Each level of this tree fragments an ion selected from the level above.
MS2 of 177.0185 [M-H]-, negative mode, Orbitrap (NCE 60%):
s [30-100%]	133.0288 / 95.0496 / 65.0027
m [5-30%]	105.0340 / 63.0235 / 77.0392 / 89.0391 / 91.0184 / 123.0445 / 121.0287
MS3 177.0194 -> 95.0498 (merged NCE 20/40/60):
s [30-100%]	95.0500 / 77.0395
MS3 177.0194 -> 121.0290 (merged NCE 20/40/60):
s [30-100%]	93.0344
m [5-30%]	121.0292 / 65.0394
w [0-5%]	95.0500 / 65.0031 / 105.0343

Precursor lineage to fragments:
C9H5O4- -(C2O2)-> C7H5O2-
Question: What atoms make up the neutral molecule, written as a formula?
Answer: C9H6O4
Question: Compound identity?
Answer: 4-hydroxybenzofuran-3-carboxylic Acid
Question: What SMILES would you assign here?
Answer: O=C(O)c1coc2cccc(O)c12
